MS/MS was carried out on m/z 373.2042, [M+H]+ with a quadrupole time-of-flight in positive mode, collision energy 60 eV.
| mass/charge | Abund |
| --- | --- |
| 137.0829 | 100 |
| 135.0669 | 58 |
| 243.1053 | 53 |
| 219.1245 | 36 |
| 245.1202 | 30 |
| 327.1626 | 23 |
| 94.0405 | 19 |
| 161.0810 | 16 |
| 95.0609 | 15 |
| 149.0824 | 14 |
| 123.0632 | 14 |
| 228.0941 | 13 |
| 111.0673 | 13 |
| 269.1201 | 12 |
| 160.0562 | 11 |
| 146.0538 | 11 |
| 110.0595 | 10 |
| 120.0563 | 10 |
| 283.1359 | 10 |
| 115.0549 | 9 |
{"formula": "C20H25FN4O2", "smiles": "Cc1cc(C2CN(c3nccc(NC4CCCOC4)n3)CCO2)ccc1F", "name": "2-[2-(4-fluoro-3-methylphenyl)morpholin-4-yl]-N-(oxan-3-yl)pyrimidin-4-amine"}
